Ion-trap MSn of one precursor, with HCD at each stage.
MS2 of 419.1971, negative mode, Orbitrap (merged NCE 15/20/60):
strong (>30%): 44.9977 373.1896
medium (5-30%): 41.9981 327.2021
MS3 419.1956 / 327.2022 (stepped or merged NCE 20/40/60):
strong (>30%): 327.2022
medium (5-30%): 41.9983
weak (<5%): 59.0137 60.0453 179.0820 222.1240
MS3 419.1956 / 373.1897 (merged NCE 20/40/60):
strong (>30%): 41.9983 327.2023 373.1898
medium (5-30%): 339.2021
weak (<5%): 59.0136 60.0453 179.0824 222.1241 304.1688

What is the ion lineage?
C17H31N4O6S-, minus C2H4O2S gives C15H27N4O4-
C17H31N4O6S-, minus CH2O2 gives C16H29N4O4S-
Which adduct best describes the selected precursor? [M+HCOO]-
Based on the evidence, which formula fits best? C16H30N4O4S
2D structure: NCCOCCOCCNC(=O)CCCCC1SCC2NC(=O)NC21
